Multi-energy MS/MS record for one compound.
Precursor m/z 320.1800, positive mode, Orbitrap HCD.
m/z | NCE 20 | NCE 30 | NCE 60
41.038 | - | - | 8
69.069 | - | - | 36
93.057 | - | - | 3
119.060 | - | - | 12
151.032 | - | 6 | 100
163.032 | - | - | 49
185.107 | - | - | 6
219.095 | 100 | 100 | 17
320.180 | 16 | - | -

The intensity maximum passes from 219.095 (C12H15N2S+) at low energy to 151.032 (C7H7N2S+) at high energy.
1. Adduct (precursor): [M+H]+
2. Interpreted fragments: 219.095 C12H15N2S+; 163.032 C8H7N2S+; 151.032 C7H7N2S+; 119.060 C7H7N2+; 69.069 C5H9+
3. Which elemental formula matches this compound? C17H25N3OS
4. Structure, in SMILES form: CCCCC(=O)NC(=S)Nc1ccccc1N1CCCCC1
